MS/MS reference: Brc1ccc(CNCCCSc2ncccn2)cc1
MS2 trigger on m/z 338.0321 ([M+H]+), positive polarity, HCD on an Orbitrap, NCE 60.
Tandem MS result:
Major [>30%]: [168.965 [C7H6Br+]]
Moderate [5-30%]: [90.046 [C7H6+] / 125.017 [C5H5N2S+] / 153.048 [C7H9N2S+]]
Minor [<5%]: [113.017 [C4H5N2S+]]
